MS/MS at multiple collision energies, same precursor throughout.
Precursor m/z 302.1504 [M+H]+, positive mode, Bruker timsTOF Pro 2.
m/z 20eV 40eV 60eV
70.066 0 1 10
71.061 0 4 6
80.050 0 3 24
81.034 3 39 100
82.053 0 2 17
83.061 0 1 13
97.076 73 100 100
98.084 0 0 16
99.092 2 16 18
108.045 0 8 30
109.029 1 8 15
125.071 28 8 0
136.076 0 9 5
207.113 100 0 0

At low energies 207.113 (C11H15N2O2+) dominates the spectrum; 97.076 (C5H9N2+) does so at high energies.
Question: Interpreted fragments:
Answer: 207.113 C11H15N2O2+; 125.071 C6H9N2O+; 109.029 C6H5O2+; 108.045 C6H6NO+; 99.092 C5H11N2+; 98.084 C5H10N2+; 97.076 C5H9N2+; 83.061 C4H7N2+
Question: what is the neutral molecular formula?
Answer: C16H19N3O3
Question: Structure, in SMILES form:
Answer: CC1CN(C(=O)c2ccc(Cn3ccccc3=O)o2)CCN1
Question: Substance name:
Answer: 1-{[5-(3-methylpiperazine-1-carbonyl)furan-2-yl]methyl}-1,2-dihydropyridin-2-one
